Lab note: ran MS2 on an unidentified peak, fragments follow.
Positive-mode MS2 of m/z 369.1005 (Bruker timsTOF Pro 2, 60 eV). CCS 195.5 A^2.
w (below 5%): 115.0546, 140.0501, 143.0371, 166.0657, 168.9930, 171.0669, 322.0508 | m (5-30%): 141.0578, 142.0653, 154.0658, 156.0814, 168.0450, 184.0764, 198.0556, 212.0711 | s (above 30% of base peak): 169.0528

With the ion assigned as [M+H]+, the free molecule has mass 369.1005 - 1.0073 = 368.0932.
formula_candidates=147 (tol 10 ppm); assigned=C20H17ClN2O3; error=+1.2 ppm; rdbe=13
Explained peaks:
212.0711 C13H10NO2+, loss of C7H8ClNO
184.0764 C12H10NO+, loss of C8H8ClNO2
168.0450 C11H6NO+, loss of C9H12ClNO2
142.0653 C10H8N+, loss of C10H10ClNO3
141.0578 C10H7N+, loss of C10H11ClNO3
Putative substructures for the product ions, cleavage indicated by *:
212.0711 *C(=O)c1ccc(OC)c(-c2ccccn2)c1
184.0764 *c1ccc(OC)c(-c2ccccn2)c1
168.0450 *Oc1ccc(*)cc1-c1ccccn1
Record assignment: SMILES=COc1ccc(Cl)cc1NC(=O)c1ccc(OC)c(-c2ccccn2)c1; formula=C20H17ClN2O3
Caveat: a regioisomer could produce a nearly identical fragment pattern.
